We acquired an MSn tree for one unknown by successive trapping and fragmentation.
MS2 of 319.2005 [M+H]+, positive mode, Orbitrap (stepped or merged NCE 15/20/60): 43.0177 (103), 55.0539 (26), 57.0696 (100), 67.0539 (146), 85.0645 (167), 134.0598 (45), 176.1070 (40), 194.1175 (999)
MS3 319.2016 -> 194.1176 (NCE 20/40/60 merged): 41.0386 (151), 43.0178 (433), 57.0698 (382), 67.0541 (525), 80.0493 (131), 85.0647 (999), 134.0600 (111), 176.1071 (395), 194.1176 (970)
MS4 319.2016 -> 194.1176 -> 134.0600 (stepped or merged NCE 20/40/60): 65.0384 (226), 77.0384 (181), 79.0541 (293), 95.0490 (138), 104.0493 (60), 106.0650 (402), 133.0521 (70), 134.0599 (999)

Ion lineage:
C18H27N2O3+ -(C7H11NO)-> C11H16NO2+ -(C3H8O)-> C8H8NO+
Formula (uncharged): C18H26N2O3
Q: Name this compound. N-cyclohexyl-N'-[2-(tetrahydro-2-furanylmethoxy)phenyl]urea
Structure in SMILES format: O=C(Nc1ccccc1OCC1CCCO1)NC1CCCCC1
